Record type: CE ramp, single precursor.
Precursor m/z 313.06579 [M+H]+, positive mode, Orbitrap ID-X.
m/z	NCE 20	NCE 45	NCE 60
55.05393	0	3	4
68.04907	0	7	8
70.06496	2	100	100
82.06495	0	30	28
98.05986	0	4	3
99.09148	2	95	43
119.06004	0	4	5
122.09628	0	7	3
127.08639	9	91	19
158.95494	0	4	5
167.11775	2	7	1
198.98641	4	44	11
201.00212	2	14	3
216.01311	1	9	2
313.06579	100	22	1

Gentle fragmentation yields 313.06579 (C12H18BrN4O+) as the main ion, while stronger fragmentation makes 70.06496 (C4H8N+) the main ion.
FRAGMENTS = 201.00212 C7H10BrN2+; 198.98641 C7H8BrN2+; 127.08639 C6H11N2O+; 99.09148 C5H11N2+; 82.06495 C5H8N+; 70.06496 C4H8N+
FORMULA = C12H17BrN4O
SMILES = O=C1NCCCC1N1CC(Cn2cc(Br)cn2)C1
NAME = 3-{3-[(4-bromo-1H-pyrazol-1-yl)methyl]azetidin-1-yl}piperidin-2-one
